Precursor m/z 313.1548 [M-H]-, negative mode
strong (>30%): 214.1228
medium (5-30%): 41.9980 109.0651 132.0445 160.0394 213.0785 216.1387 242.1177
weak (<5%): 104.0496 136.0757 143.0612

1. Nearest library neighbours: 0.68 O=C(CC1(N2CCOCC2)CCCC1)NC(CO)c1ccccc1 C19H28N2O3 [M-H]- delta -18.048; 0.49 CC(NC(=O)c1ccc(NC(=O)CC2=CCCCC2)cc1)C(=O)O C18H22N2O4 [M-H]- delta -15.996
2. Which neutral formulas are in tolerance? C12H23N6O2P (+0.2 ppm), C18H22N2O3 (-3.1 ppm), C11H27N2O6P (+4.5 ppm), C16H21F3N2O (+4.7 ppm); 17 CHNOPSFCl formulas within 5 ppm
3. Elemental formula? C18H22N2O3
4. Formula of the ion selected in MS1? C18H21N2O3-
5. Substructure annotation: carboxylic acid; amide; nitrile; benzene ring
6. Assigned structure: N#CCCN(Cc1ccccc1)C(=O)C1CCCCC1C(=O)O
7. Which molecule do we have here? 2-{[benzyl(2-cyanoethyl)amino]carbonyl}cyclohexanecarboxylic acid
8. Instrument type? Orbitrap ID-X
9. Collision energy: 60% (normalized)
